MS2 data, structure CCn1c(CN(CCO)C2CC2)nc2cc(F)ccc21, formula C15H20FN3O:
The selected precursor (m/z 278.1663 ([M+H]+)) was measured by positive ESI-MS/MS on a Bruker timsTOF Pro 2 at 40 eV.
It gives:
mz,intensity
70.065,2
109.045,8
110.041,7
114.092,20
122.041,3
136.056,17
137.052,10
149.052,26
151.067,3
162.059,2
165.083,11
177.083,100
Ion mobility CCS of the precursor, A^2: 161.9
